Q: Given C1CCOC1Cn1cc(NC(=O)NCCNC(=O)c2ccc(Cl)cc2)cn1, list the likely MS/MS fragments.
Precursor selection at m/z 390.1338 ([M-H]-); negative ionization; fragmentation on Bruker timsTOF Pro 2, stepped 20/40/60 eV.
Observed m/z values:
197.0493  100, 111.0009  18, 223.0289  8, 85.0411  4
CCS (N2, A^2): 195.5
